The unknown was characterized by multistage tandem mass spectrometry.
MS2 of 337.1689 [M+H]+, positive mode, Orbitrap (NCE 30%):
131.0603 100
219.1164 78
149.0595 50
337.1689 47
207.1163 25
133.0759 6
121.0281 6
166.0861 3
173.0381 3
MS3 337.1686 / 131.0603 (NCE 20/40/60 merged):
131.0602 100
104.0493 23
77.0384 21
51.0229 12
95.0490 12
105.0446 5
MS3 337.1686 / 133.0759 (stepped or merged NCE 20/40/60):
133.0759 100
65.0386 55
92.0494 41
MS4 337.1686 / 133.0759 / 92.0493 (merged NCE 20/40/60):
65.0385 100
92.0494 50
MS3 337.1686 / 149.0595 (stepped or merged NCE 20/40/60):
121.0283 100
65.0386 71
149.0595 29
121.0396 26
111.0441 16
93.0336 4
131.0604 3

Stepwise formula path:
C16H25N4O2S+, minus C8H18N2O2S gives C8H7N2+
C16H25N4O2S+, minus C8H16N2O2S gives C8H9N2+, minus C2H3N gives C6H6N+
Formula: C16H24N4O2S
Smiles: CCCCS(=O)(=O)N1CCN(Cc2nc3ccccc3[nH]2)CC1
